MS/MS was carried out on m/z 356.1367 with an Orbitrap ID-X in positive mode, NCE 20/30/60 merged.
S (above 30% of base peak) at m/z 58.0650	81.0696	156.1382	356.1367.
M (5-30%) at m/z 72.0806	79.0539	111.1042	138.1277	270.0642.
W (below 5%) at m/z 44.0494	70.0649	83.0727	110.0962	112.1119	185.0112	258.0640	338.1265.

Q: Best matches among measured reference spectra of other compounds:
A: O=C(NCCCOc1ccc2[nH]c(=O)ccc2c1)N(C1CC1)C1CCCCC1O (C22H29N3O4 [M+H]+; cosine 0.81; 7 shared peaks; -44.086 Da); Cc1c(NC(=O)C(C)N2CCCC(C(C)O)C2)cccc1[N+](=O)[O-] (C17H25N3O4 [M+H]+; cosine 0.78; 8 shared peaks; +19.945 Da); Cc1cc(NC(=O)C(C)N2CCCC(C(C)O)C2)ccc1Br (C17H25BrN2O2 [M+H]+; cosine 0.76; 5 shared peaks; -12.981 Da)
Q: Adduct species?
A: [M+H]+
Q: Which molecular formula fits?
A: C16H22ClN3O4
Q: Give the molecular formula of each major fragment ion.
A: 270.0642 C11H13ClN3O3+, 156.1382 C9H18NO+, 138.1277 C9H16N+, 111.1042 C7H13N+, 81.0696 C6H9+, 79.0539 C6H7+, 72.0806 C4H10N+, 58.0650 C3H8N+
Q: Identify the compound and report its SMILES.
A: CC(C(=O)Nc1cc([N+](=O)[O-])ccc1Cl)N(C)CC1CCCC1O
